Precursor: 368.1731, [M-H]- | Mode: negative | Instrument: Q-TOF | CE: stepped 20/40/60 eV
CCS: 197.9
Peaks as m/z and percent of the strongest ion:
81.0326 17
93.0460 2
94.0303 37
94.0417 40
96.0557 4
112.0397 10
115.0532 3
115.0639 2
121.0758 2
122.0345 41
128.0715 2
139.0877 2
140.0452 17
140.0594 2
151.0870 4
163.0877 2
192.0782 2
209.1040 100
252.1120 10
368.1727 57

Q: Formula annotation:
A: C19H23N5O3
Q: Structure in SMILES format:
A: O=C(Nc1ccn(CC(=O)N2CCOCC2)n1)NC1Cc2ccccc2C1
